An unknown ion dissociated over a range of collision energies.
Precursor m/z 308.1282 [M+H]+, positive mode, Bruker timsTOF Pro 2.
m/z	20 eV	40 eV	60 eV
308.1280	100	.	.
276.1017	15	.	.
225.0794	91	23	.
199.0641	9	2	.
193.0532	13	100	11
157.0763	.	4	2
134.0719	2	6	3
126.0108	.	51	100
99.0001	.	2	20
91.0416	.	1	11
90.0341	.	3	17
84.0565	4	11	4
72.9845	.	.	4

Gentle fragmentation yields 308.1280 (C14H19ClN5O+) as the main ion, while stronger fragmentation makes 126.0108 (C6H5ClN+) the main ion.
fragments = 276.1017 C13H15ClN5+, 225.0794 C11H14ClN2O+, 193.0532 C10H10ClN2+, 126.0108 C6H5ClN+, 91.0416 C6H5N+, 90.0341 C6H4N+, 84.0565 C3H6N3+
formula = C14H18ClN5O
smiles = COC1CC(c2nc(C)n[nH]2)N(Cc2ccncc2Cl)C1
